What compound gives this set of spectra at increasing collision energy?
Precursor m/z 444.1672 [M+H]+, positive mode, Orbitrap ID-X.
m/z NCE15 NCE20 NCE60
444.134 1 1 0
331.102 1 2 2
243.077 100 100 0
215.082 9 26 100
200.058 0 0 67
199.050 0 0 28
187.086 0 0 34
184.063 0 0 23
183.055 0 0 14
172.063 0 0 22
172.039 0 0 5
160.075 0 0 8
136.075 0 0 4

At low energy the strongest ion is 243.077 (C13H11N2O3+), but at high energy 215.082 (C12H11N2O2+) outgrows it.
- Fragment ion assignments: 243.077 C13H11N2O3+, 215.082 C12H11N2O2+, 199.050 C11H7N2O2+, 187.086 C11H11N2O+, 183.055 C11H7N2O+
- Which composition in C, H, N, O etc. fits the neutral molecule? C24H21N5O4
- Assigned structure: COc1ccccc1-c1ccc(=O)n(CC(=O)Nc2ccccc2-c2ccc(=O)n(C)n2)n1
